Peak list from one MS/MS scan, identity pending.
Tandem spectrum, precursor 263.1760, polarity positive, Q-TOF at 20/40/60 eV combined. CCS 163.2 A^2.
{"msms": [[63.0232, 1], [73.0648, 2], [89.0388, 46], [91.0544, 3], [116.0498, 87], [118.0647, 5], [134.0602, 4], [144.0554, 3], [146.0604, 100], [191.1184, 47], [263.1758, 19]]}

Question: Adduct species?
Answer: [M+H]+
Question: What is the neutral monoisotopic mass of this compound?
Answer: 262.1681
Question: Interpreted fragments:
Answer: 191.1184 C11H15N2O+; 146.0604 C9H8NO+; 144.0554 C10H8O+; 134.0602 C8H8NO+; 118.0647 C8H8N+; 116.0498 C8H6N+; 89.0388 C7H5+
Question: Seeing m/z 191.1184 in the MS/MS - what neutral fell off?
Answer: C4H8O
Question: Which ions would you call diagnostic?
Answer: 91.0544 = benzyl/tropylium
Question: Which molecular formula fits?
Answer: C15H22N2O2
Question: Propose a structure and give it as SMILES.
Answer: C(C)(C)(CO)N(CC)Cc1ccc(C#N)cc1OC
